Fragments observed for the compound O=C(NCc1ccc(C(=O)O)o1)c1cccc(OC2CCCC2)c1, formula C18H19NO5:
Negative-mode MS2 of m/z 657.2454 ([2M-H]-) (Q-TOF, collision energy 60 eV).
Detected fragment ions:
171.069  4 | 188.070  2 | 200.035  59 | 203.108  3 | 204.103  97 | 214.051  85 | 216.067  100 | 228.103  9 | 240.139  5 | 256.134  14 | 284.129  85
